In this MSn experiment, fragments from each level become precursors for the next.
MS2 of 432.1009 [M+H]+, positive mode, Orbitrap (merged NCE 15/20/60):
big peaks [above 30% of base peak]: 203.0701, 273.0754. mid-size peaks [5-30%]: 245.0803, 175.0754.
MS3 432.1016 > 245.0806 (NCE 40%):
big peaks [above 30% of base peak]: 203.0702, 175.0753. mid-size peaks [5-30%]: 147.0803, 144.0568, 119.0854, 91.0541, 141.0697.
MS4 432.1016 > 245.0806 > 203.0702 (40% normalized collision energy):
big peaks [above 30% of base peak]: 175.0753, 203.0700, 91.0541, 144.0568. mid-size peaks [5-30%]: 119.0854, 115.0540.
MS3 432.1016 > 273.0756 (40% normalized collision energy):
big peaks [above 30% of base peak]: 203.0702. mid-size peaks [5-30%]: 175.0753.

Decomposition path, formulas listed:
C22H20ClFNO5+ -(C8H7ClFNO)-> C14H13O4+ -(C2H2O)-> C12H11O3+
C22H20ClFNO5+ -(C7H7ClFN)-> C15H13O5+
1. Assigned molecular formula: C22H19ClFNO5
2. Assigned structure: CC(=O)Oc1cc(C)cc2oc(=O)c(CC(=O)NCc3c(F)cccc3Cl)c(C)c12
